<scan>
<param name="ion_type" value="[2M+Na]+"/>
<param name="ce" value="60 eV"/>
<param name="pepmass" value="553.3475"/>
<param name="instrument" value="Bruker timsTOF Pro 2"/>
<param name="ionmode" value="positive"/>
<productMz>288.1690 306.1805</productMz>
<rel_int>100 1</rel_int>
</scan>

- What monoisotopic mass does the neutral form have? 265.1790
- From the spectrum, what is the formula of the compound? C14H23N3O2
- What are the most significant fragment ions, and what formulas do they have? 288.1690 C14H23N3NaO2+
